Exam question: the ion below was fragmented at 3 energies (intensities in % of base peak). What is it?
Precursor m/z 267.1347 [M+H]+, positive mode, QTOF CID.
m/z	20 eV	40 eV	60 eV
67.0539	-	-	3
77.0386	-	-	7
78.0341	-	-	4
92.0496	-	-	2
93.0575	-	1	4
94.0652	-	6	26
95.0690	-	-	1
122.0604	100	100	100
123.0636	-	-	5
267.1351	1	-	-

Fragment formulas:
122.0604 C7H8NO+; 94.0652 C6H8N+
Top-ranked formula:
C13H18N2O4
What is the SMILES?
Cc1ccc(C(=O)N2CCOCC2CC(=O)O)n1C
